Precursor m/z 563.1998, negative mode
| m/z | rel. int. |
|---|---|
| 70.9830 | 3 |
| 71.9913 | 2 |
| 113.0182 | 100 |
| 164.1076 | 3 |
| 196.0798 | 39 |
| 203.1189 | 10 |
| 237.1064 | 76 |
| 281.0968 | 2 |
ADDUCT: [2M-H]-
NEUTRAL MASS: 282.1038
FORMULA: C13H18N2O3S
PRECURSOR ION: C26H35N4O6S2-
SMILES: CC1CCCC(C(=O)NCc2nc(C(=O)O)cs2)C1
INSTRUMENT: Bruker timsTOF Pro 2
COLLISION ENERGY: 60 eV
CCS: 233.5
